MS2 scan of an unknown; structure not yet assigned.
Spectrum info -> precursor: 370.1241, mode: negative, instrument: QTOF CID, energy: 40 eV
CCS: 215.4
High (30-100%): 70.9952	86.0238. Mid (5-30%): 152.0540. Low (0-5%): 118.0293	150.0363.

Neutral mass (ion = [M-H]-): 370.1241 + 1.0073 = 371.1314 Da.
For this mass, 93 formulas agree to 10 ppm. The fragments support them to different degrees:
C12H21N9OS2 +0.9 ppm, 100%
C14H16F3N7O2 -1.0 ppm, 100%
C19H21N3O3S +2.7 ppm, 100%
Both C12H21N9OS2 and C19H21N3O3S rationalize the MS/MS pattern to the same extent, and the correct formula is C19H21N3O3S (+2.7 ppm, RDBE 11).
Working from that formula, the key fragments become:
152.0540 C8H10NS-, loss of C11H10N2O3
86.0238 C3H4NO2-, loss of C16H16N2OS
The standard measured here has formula C19H21N3O3S and structure Cc1nc(CC2CC2)sc1C(=O)Nc1ccc(CN2CCOC2=O)cc1.
